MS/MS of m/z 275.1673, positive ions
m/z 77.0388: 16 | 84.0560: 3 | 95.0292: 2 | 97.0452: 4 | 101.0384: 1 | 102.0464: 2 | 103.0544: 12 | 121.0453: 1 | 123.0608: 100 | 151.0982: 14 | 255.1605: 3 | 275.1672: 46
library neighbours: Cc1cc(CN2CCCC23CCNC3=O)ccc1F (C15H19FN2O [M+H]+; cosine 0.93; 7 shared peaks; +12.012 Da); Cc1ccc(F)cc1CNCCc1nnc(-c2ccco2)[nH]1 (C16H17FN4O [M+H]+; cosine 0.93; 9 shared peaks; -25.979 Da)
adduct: [M+H]+
candidate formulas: C14H26O3S (-0.9 ppm), C15H19FN4 (+2.4 ppm), C14H23FO4 (+7.2 ppm), C10H22N6OS (+8.9 ppm), C12H23FN4S (-9.9 ppm); 8 CHNOPSFCl formulas within 10 ppm
formula: C15H19FN4
fragments: 151.0982 C7H11N4+; 123.0608 C8H8F+; 103.0544 C8H7+; 97.0452 C6H6F+; 84.0560 C3H6N3+; 77.0388 C6H5+
name: 3-{1-[(4-fluoro-3-methylphenyl)methyl]pyrrolidin-3-yl}-5-methyl-1H-1,2,4-triazole
smiles: c1c(CN2CCC(c3n[nH]c(C)n3)C2)ccc(F)c1C
instrument: Bruker timsTOF Pro 2
collision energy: 20/40/60 eV combined
ccs: 165.8
